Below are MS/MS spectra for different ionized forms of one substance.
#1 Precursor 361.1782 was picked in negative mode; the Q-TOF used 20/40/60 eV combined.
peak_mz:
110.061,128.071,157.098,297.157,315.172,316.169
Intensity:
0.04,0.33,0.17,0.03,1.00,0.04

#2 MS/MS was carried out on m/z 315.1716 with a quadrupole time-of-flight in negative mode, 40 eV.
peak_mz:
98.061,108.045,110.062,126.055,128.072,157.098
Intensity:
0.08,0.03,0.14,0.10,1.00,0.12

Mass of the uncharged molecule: 316.1800 from 361.1782 as [M+HCOO]-, 316.1789 from 315.1716 as [M-H]-.
Question: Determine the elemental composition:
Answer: C18H24N2O3
Question: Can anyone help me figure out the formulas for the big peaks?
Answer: from the [M+HCOO]- precursor, 315.172 C18H23N2O3-; 157.098 C7H13N2O2-; 128.071 C6H10NO2-; 110.061 C6H8NO-
Question: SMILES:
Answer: C1CCc2ccc(CC(=O)NCC3(C(N)=O)CCOCC3)cc21
